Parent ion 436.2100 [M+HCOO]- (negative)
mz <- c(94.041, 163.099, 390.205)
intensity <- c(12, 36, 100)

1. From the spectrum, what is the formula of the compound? C21H25N7O
2. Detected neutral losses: CH2O2 (formic acid from the adduct) to 390.205
3. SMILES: CCc1c(NC(=O)N2CCN(c3cccnn3)CC2)cnn1-c1cccc(C)c1
4. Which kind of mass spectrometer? Bruker timsTOF Pro 2
5. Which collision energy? stepped 20/40/60 eV
6. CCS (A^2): 218.2
